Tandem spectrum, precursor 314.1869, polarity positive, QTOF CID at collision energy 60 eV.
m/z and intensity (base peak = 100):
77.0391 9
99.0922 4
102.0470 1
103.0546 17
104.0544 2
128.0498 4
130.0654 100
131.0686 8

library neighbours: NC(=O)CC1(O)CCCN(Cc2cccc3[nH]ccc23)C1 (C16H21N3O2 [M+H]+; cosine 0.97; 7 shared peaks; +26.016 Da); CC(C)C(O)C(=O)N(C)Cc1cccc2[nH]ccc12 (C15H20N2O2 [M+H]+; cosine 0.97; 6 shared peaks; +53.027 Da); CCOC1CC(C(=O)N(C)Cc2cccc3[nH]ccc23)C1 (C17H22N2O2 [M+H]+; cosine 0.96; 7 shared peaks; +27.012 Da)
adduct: [M+H]+
candidate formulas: C15H24FN3O3 (-1.7 ppm), C18H23N3O2 (+1.9 ppm), C15H27ClF3N (+3.9 ppm), C10H28ClN7S (-6.1 ppm), C15H27N3O2S (-8.9 ppm); 26 CHNOPSFCl formulas within 10 ppm
formula: C18H23N3O2
diagnostic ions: 77.0391 = phenyl
smiles: O=C(O)C1(CN2CCN(Cc3cc4ccccc4[nH]3)CC2)CC1
